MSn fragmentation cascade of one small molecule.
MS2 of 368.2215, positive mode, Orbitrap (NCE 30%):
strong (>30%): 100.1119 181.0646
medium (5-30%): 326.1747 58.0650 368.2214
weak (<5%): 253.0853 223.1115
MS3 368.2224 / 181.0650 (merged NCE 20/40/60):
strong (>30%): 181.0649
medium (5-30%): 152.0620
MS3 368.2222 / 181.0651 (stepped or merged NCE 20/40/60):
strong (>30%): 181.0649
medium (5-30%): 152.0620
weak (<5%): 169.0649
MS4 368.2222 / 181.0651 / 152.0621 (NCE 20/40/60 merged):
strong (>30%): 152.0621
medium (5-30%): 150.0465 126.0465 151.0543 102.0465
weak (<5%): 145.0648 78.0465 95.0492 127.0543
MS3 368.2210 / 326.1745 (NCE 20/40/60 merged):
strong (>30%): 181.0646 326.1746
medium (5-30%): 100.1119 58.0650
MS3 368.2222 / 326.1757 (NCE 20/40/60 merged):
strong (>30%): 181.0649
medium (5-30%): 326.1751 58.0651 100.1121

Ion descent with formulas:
C23H30NO3+, minus C10H21NO2 gives C13H9O+, minus CHO gives C12H8+
C23H30NO3+, minus C3H6 gives C20H24NO3+
C23H30NO3+, minus C3H6 gives C20H24NO3+
Q: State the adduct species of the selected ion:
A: [M]+
Q: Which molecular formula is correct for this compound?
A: C23H30NO3+
Q: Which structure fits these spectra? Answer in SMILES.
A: CC(C)[N+](C)(CCOC(=O)C1c2ccccc2Oc2ccccc21)C(C)C
Q: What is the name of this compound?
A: propantheline
